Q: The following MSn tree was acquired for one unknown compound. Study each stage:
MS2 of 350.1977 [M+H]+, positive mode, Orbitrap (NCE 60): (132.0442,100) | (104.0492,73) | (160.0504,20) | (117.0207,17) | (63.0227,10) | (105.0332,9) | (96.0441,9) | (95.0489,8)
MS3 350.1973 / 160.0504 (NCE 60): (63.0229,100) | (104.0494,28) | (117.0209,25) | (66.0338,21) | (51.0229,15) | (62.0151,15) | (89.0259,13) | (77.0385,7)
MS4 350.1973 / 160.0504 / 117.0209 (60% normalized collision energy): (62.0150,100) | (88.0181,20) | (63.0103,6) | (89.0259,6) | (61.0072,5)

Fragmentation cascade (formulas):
C20H24N5O+, minus C12H18N2 gives C8H6N3O+, minus CH3N2 gives C7H3NO+
{"formula": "C20H23N5O", "smiles": "Cc1cccc(N2CCN(C(=O)c3ccc4c(c3)nnn4C)CC2)c1C"}
